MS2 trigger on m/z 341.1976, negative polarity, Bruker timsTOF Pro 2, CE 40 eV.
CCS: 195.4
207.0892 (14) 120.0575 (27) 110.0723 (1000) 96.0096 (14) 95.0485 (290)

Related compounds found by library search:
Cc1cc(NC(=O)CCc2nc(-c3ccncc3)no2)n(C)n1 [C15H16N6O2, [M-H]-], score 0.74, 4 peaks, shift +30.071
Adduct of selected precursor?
[M-H]-
Neutral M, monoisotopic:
342.2056
Formula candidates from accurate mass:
C15H31FO7 (-1.5 ppm), C19H26N4O2 (-2.0 ppm), C12H31FN6S2 (+3.8 ppm); 33 CHNOPSFCl formulas within 10 ppm
What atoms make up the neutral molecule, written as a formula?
C19H26N4O2
Annotated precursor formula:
C19H25N4O2-
Main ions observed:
110.0723 C5H8N3-
Lost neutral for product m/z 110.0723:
C14H17NO2
Give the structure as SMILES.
CCC(NC(=O)C(=O)Nc1cc(C)nn1C)C(C)(C)c1ccccc1
